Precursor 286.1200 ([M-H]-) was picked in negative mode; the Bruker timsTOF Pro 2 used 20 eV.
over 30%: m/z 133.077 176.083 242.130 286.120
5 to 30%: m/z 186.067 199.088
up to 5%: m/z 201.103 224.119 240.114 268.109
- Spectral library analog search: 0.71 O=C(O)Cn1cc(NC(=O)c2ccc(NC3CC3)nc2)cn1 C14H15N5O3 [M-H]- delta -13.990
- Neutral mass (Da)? 287.1270
- Molecular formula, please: C15H17N3O3
- Assigned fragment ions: 242.130 C14H16N3O-, 199.088 C12H11N2O-, 186.067 C10H8N3O-, 176.083 C9H10N3O-, 133.077 C8H9N2-
- Neutral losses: CO2 (carbon dioxide) to 242.130
- Functional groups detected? carboxylic acid, amide, pyrimidine
- In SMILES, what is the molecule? N(C(=O)c1cnc(C2CC2)nc1C)C1CC2(C(=O)O)CC12
